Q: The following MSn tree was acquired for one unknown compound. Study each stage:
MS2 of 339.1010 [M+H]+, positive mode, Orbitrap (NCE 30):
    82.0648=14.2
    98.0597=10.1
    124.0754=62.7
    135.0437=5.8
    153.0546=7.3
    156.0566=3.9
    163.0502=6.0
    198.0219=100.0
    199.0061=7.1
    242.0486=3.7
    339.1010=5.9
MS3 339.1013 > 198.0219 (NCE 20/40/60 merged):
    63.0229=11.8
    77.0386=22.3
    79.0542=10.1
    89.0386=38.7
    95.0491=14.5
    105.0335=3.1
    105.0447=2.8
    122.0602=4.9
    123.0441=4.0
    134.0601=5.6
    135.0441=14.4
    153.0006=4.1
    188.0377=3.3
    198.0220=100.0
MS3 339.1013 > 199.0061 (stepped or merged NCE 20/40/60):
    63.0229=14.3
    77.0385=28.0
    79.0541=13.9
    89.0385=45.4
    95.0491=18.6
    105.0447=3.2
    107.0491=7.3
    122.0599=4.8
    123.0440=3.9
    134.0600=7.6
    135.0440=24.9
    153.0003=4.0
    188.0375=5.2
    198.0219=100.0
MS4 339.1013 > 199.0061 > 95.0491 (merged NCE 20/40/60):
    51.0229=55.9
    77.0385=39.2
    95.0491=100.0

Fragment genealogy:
C15H19N2O5S+ -(C7H11NO2)-> C8H8NO3S+
C15H19N2O5S+ -(C7H12N2O)-> C8H7O4S+ -(C2O3S)-> C6H7O+
Q: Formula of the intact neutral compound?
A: C15H18N2O5S
Q: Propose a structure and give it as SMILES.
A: Cc1cc(C(=O)O)ccc1S(=O)(=O)NC(C)c1c(C)noc1C
